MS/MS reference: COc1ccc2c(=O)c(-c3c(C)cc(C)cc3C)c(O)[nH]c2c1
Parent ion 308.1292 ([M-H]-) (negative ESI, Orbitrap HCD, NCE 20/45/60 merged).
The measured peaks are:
m/z 275.0951 26 "C18H13NO2-" / 276.1028 107 "C18H14NO2-" / 278.0819 769 "C17H12NO3-" / 293.1054 313 "C18H15NO3-" / 308.1290 1000 "C19H18NO3-".
